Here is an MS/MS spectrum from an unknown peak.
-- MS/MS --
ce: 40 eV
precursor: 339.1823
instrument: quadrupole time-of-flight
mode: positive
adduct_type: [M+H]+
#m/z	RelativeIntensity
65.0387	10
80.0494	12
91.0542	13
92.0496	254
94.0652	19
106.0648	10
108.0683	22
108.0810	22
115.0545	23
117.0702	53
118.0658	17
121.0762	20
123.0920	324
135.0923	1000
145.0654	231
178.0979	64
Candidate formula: C19H22N4O2
Identify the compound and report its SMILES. CC(NC(=O)NCc1cccnc1N(C)C)c1cc2ccccc2o1
